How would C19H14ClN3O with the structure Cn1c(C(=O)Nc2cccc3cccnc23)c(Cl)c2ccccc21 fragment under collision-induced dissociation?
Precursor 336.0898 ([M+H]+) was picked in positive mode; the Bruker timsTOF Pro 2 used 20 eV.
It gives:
MAJOR, 30-100% at m/z 192.0220 [C10H7ClNO+]; 336.0903 [C19H15ClN3O+].
MODERATE, 5-30% at m/z 171.0562 [C10H7N2O+]; 318.0788 [C19H13ClN3+].
